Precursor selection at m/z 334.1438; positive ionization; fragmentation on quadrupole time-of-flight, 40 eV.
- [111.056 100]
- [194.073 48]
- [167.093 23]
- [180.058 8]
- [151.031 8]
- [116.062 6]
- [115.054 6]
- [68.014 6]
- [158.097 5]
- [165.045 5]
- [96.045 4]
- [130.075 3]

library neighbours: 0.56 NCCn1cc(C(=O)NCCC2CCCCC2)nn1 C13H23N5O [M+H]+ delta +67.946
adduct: [M+H]+
candidate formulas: C16H20ClN5O (+2.7 ppm), C11H26ClFN3O3P (-5.7 ppm), C12H24N5O2PS (-6.9 ppm); 54 CHNOPSFCl formulas within 10 ppm
formula: C16H20ClN5O
fragments: 194.073 C11H13ClN+, 167.093 C7H11N4O+, 111.056 C5H7N2O+
rdbe: 9
smiles: CCn1cc(C(=O)NCCN2CCc3c(Cl)cccc3C2)nn1
name: N-[2-(5-chloro-1,2,3,4-tetrahydroisoquinolin-2-yl)ethyl]-1-ethyl-1H-1,2,3-triazole-4-carboxamide
